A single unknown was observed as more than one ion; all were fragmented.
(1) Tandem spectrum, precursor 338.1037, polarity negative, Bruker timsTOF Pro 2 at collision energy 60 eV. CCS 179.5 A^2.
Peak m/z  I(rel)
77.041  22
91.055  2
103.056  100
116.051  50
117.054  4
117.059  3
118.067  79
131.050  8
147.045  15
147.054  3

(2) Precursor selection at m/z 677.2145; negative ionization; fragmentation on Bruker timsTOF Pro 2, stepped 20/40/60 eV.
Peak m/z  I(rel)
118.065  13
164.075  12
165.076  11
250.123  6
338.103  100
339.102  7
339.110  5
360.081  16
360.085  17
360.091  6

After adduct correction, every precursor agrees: 339.1110 from 338.1037 as [M-H]-, 339.1109 from 677.2145 as [2M-H]-.
Anyone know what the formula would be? C19H17NO5
Assign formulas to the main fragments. from the [2M-H]- precursor, 338.103 C19H16NO5-; 250.123 C17H16NO-; 118.065 C8H8N-
Annotation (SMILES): O=C(CC1OC(=O)c2ccccc21)NC(Cc1ccccc1)C(=O)O
